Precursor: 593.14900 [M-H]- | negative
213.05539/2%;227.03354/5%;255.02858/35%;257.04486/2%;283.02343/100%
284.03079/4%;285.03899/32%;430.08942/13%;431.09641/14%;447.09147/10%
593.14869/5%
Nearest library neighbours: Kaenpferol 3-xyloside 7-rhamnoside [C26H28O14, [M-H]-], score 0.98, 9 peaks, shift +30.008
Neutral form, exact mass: 594.1585
Which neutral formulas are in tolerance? C33H22ClF3N6 (+2.7 ppm), C27H30O15 (-3.7 ppm), C16H35FN2O18S (-4.5 ppm), C22H37F2O10PS2 (+4.9 ppm); 451 CHNOPSFCl formulas within 5 ppm
Formula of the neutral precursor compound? C27H30O15
Precursor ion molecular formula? C27H29O15-
Annotate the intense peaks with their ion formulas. 447.09147 C21H19O11-; 431.09641 C21H19O10-; 430.08942 C21H18O10-; 285.03899 C15H9O6-; 284.03079 C15H8O6-; 283.02343 C15H7O6-; 255.02858 C14H7O5-
From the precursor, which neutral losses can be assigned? C6H10O4 (an anhydro-deoxyhexose) to 447.09147, C6H10O5 (an anhydrohexose) to 431.09641
Classification: Flavonoid glycosides
Biosynthetic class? Shikimates and Phenylpropanoids / Flavonoids / Flavonols
Proposed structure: CC1OC(Oc2cc(O)c3c(=O)c(OC4OC(CO)C(O)C(O)C4O)c(-c4ccc(O)cc4)oc3c2)C(O)C(O)C1O
Which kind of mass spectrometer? Orbitrap ID-X
Energy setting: NCE 20/30/45/60 merged
